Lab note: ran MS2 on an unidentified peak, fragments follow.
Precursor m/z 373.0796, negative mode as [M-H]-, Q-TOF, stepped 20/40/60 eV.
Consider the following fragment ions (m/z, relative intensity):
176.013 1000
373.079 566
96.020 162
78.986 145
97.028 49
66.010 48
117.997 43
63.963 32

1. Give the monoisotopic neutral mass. 374.0860
2. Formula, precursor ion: C14H15F2N4O4S-
3. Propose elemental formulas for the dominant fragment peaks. 176.013 C4H6N3O3S-; 96.020 C3H2N3O-; 78.986 CH3O2S-; 66.010 C2N3-; 63.963 O2S-
4. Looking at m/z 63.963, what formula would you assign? O2S-
5. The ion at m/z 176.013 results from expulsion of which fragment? C10H9F2NO
6. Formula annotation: C14H16F2N4O4S
7. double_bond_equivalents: 8
8. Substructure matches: urea; benzene ring; aryl fluoride
9. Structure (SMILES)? CC(CNC(=O)Nc1nc(CS(C)(=O)=O)no1)c1ccc(F)cc1F
